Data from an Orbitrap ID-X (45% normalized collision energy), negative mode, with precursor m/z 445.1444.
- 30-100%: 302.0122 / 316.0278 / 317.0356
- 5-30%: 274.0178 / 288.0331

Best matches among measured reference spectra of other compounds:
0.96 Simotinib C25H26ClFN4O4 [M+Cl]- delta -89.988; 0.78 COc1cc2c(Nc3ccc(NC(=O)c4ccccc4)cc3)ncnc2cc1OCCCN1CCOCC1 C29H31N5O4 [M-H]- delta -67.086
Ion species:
[M-H]-
Which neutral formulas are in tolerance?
C17H29F2O9P (-0.1 ppm), C22H24ClFN4O3 (-0.9 ppm), C21H28ClFO7 (+2.1 ppm), C16H28F2N2O8S (-4.0 ppm); 125 CHNOPSFCl formulas within 5 ppm
What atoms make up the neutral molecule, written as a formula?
C22H24ClFN4O3
What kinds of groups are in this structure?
methoxy, tertiary amine, aniline nitrogen, benzene ring, morpholine, pyrimidine, aryl fluoride
Name:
Gefitinib
SMILES:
COc1cc2ncnc(Nc3ccc(F)c(Cl)c3)c2cc1OCCCN1CCOCC1
